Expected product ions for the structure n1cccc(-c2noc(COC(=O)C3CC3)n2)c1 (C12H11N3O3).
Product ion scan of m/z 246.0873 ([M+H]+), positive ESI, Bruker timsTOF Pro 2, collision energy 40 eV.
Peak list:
78.034	34	C5H4N+
79.041	23	C5H5N+
105.045	999
120.056	45	C6H6N3+
121.040	343	C6H5N2O+
161.059	150
178.061	70	C8H8N3O2+
246.087	24	C12H12N3O3+
CCS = 161.3
